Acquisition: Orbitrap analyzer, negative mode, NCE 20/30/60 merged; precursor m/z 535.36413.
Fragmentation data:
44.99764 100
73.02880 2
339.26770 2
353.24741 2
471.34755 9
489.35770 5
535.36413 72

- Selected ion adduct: [M+HCOO]-
- Write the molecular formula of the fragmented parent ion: C31H51O7-
- The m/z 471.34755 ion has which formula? C30H47O4-
- Which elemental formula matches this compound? C30H50O5
- Chemical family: Prenol lipids
- 2D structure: CC(CC(O)C(O)C(C)(C)O)C1=C2CC(O)C3C4(C)CCC(=O)C(C)(C)C4CCC3(C)C2(C)CC1
- So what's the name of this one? Alisol A
